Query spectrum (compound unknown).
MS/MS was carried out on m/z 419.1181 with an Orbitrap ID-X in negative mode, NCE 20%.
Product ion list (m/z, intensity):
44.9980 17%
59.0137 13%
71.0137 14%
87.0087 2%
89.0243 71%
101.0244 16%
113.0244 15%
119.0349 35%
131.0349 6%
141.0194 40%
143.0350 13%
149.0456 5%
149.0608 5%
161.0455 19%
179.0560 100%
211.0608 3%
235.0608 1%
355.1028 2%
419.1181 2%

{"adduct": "[M+HCOO]-", "formula": "C16H22O10", "class": "Carbohydrates and carbohydrate conjugates", "name": "Swertiamarin", "smiles": "C=CC1C(OC2OC(CO)C(O)C(O)C2O)OC=C2C(=O)OCCC21O", "reported_from": "Swertia japonica, Gentiana lutea, Centaurium erythraea and others"}
